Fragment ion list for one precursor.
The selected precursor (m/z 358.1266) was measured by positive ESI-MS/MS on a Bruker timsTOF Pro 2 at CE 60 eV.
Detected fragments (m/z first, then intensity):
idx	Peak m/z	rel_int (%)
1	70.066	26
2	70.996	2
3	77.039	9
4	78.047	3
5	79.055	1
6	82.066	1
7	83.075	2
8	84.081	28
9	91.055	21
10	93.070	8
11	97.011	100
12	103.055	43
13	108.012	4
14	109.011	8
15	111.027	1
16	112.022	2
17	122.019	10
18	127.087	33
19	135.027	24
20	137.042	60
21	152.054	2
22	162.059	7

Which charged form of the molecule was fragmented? [M+H]+. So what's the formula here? C15H23N3O3S2. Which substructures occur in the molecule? sulfonamide; urea; pyrrolidine; thiophene. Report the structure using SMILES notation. CS(=O)(=O)N1CCCC1CNC(=O)N1CCCC1c1cccs1.
